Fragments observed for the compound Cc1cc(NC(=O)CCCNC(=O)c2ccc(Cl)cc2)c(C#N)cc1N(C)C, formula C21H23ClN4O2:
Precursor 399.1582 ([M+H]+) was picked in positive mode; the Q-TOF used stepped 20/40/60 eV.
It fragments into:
strong (>30%): 138.9954 [C7H4ClO+]
medium (5-30%): 110.9999 [C6H4Cl+] 224.0479 [C11H11ClNO2+] 399.1588 [C21H24ClN4O2+]
weak (<5%): 174.1033 [C10H12N3+] 243.1610 [C14H19N4+] 244.1462
